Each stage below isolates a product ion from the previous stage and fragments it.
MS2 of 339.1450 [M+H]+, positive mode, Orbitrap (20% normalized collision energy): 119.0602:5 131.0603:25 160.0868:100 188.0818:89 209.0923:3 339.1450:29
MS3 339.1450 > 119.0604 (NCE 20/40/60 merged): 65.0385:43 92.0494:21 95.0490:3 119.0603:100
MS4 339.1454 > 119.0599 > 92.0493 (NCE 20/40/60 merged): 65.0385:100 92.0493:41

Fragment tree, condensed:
C18H19N4O3+ -(C11H12N2O3)-> C7H7N2+ -(CHN)-> C6H6N+
Question: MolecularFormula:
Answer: C18H18N4O3
Question: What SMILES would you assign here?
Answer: COC(=O)c1ccccc1NC(=O)CNCn1cnc2ccccc21
Question: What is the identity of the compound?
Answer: methyl 2-({[(1H-benzimidazol-1-ylmethyl)amino]acetyl}amino)benzoate
